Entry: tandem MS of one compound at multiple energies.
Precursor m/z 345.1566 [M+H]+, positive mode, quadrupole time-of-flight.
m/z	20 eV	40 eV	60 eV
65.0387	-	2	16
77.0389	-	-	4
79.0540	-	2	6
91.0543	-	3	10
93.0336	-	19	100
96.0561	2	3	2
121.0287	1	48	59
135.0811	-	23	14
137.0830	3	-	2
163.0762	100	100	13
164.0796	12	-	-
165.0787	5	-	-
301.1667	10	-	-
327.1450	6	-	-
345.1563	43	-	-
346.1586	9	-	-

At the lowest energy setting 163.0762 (C10H11O2+) is the base peak; at the highest, 93.0336 (C6H5O+) is.
fragments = 163.0762 C10H11O2+; 135.0811 C9H11O+; 121.0287 C7H5O2+; 93.0336 C6H5O+; 91.0543 C7H7+; 65.0387 C5H5+
formula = C17H20N4O4
smiles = CCCOc1cccc(C(=O)N2Cc3nnc(C)n3CC2C(=O)O)c1
